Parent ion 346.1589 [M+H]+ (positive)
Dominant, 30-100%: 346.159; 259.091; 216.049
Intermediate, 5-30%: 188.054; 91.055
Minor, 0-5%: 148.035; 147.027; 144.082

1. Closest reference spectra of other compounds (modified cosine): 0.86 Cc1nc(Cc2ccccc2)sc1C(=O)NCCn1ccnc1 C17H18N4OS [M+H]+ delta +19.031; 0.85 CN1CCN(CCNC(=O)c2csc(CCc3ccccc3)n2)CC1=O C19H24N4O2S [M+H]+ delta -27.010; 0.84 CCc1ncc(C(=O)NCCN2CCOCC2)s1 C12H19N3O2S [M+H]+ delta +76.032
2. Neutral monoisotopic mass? 345.1511
3. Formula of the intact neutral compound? C18H23N3O2S
4. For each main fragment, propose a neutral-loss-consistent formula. 259.091 C14H15N2OS+; 216.049 C12H10NOS+; 188.054 C11H10NS+; 91.055 C7H7+
5. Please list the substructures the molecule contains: amide; tertiary amine; benzene ring; morpholine; thiazole
6. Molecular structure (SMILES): Cc1nc(Cc2ccccc2)sc1C(=O)NCCN1CCOCC1
7. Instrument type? Bruker timsTOF Pro 2
8. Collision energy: 20/40/60 eV combined
9. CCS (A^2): 189.9
